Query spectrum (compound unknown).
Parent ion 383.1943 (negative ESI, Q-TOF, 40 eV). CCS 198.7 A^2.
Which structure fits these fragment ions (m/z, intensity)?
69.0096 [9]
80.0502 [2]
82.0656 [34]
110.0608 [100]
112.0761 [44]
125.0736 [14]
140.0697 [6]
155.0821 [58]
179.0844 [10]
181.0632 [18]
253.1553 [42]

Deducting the [M+HCOO]- adduct from the precursor gives 383.1943 - 44.9982 = 338.1961 Da.
There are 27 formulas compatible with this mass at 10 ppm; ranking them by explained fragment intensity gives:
C17H22N8 -1.9 ppm, 100%
C16H26N4O4 +2.0 ppm, 100%
C10H27N8O3P +5.1 ppm, 100%
C16H27ClN6 -7.3 ppm, 100%
C12H22N10O2 +10.0 ppm, 100%
Candidates C16H26N4O4 and C17H22N8 share identical fragment coverage; final call C16H26N4O4 (+2.0 ppm, RDBE 6).
Candidate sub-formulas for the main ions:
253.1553 C13H21N2O3-, loss of C4H6N2O3
181.0632 C8H9N2O3-, loss of C9H18N2O3
179.0844 C9H11N2O2-, loss of C8H16N2O4
155.0821 C7H11N2O2-, loss of C10H16N2O4
125.0736 C6H9N2O-, loss of C11H18N2O5
112.0761 C6H10NO-, loss of C11H17N3O5
110.0608 C6H8NO-, loss of C11H19N3O5
82.0656 C5H8N-, loss of C12H19N3O6
69.0096 C2HN2O-, loss of C15H26N2O5
Structure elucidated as Cc1noc(C(NC(=O)NCC2CCCCO2)C2CCOCC2)n1; its formula is C16H26N4O4.
